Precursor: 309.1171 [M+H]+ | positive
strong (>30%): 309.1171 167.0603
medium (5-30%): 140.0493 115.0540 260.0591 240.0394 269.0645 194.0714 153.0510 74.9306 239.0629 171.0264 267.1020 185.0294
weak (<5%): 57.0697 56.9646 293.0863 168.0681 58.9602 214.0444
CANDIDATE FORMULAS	C17H16N4S (+0.8 ppm), C13H19ClF2N2O2 (-1.6 ppm), C14H23ClFO2P (-3.2 ppm); 22 CHNOPSFCl formulas within 5 ppm
FORMULA	C17H16N4S
PRECURSOR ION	C17H17N4S+
FRAGMENTS	293.0863 C16H13N4S+, 57.0697 C4H9+
SMILES	c12ccccc1c(-c1nn3c(C(C)(C)C)nnc3s1)ccc2
INSTRUMENT	Orbitrap ID-X
COLLISION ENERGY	merged NCE 20/45/60
